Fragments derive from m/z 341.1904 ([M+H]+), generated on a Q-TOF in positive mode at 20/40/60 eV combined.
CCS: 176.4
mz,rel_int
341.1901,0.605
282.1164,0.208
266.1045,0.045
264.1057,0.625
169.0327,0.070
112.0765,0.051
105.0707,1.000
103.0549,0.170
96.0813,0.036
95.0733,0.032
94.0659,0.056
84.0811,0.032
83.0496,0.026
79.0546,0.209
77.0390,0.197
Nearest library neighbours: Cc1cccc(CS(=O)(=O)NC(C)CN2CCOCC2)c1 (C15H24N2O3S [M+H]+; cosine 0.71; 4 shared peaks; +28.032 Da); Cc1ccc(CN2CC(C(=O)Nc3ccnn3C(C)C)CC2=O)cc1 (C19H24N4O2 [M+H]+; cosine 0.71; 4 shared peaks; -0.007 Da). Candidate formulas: C17H28N2O3S (+3.1 ppm), C20H24F4 (+5.0 ppm), C19H29ClO3 (+7.6 ppm); 39 CHNOPSFCl formulas within 10 ppm. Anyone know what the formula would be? C17H28N2O3S. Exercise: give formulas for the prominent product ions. 282.1164 C14H20NO3S+, 264.1057 C14H18NO2S+, 169.0327 C8H9O2S+, 105.0707 C8H9+, 103.0549 C8H7+, 94.0659 C6H8N+, 79.0546 C6H7+, 77.0390 C6H5+. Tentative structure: N(C(C)C)C1(CO)CCN(S(=O)(=O)c2ccccc2CC)CC1.
